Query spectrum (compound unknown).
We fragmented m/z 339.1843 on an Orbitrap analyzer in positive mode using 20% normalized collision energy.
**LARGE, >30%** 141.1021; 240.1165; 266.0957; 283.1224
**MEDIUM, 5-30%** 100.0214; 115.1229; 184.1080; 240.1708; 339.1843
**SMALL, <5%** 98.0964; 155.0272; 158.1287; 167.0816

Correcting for [M+H]+, the parent compound comes out at 339.1843 - 1.0073 = 338.1770 Da.
At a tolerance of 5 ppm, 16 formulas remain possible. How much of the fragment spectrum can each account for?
C15H28ClFN2O3 -0.7 ppm, 85%
C16H26N4O2S -1.8 ppm, 100%
C14H20F2N8 -2.6 ppm, 54%
C24H22N2 -3.8 ppm, 54%
C15H28ClFN2O3 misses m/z 100.0214; C16H26N4O2S gets it as C4H6NS+.
C16H26N4O2S explains the most fragment signal, so it is taken as the formula (-1.8 ppm, 6 rings plus double bonds).
Key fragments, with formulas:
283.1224 C12H19N4O2S+, loss of butene (C4H8)
266.0957 C12H16N3O2S+, loss of C4H11N
240.1165 C11H18N3OS+, loss of C5H9NO
141.1021 C7H13N2O+, loss of C9H14N2OS
100.0214 C4H6NS+, loss of C12H21N3O2
In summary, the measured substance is C(C)(C)(C)NC(=O)N1CCC(CNC(=O)Nc2cccs2)CC1, of composition C16H26N4O2S.
